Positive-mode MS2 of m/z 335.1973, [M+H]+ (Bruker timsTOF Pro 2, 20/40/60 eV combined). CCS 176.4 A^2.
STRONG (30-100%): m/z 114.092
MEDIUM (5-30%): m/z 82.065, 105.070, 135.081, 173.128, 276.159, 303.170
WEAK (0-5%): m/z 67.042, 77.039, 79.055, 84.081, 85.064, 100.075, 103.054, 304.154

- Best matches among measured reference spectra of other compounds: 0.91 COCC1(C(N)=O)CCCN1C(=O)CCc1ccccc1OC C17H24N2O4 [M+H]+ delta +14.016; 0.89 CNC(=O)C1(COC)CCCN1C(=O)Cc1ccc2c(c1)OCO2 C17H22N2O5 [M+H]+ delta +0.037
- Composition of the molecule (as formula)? C18H26N2O4
- What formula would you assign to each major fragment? 135.081 C9H11O+, 114.092 C6H12NO+, 105.070 C8H9+
- Key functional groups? amide, methoxy, benzene ring, pyrrolidine
- Please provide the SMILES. CNC(=O)C1(COC)CCCN1C(=O)Cc1cc(C)ccc1OC
